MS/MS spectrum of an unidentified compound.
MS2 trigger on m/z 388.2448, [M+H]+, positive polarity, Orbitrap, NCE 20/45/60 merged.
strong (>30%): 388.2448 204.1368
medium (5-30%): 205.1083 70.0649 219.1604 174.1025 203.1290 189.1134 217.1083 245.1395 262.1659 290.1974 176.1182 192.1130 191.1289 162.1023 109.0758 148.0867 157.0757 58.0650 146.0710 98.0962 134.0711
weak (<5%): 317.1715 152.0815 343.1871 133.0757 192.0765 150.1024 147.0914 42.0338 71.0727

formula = C19H29N7O2
smiles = CCc1noc(CN(C)C(=O)c2nc(C)c(C)c(N3CCC(N(C)C)C3)n2)n1
